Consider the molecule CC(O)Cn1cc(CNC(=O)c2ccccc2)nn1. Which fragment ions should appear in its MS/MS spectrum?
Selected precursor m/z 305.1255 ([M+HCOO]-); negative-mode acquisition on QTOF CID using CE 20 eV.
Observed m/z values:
mz,intensity
120.0451,59
187.0858,4
201.0780,52
215.0935,100
259.1204,70
CCS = 170.3
